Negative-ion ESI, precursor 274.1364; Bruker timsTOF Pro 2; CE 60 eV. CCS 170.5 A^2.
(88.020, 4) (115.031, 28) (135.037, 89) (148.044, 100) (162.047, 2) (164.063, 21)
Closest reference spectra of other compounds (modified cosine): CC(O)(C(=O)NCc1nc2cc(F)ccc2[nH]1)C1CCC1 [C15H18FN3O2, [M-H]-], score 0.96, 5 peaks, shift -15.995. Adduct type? [M-H]-. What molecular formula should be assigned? C15H18FN3O. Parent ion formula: C15H17FN3O-. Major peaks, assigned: 164.063 C8H7FN3-; 148.044 C8H5FN2-; 135.037 C7H4FN2-. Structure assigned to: 4-cyclopropyl-N-[(4-fluoro-1H-1,3-benzodiazol-2-yl)methyl]butanamide. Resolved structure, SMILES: O=C(CCCC1CC1)NCc1nc2c(F)cccc2[nH]1.
